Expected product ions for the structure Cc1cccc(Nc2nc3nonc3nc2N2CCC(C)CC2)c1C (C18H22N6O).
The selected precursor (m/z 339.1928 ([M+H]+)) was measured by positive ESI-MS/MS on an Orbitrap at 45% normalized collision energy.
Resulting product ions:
55.0539(10) C4H7+;56.0492(12) C3H6N+;98.0960(100) C6H12N+;125.1068(20);141.1017(18);171.0914(10);208.1192(8);227.0801(11) C11H9N5O+
242.1035(14) C12H12N5O+;252.1238(11);307.1665(8) C17H19N6+;339.1925(27) C18H23N6O+
